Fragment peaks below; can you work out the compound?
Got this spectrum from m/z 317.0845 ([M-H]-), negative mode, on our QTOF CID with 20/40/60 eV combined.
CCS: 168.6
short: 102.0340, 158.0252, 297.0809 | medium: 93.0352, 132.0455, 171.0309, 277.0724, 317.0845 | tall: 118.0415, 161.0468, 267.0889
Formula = C15H12F2N4O2
Smiles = n1cc(C(=O)NCc2ccccc2OC(F)F)c2cccnn12
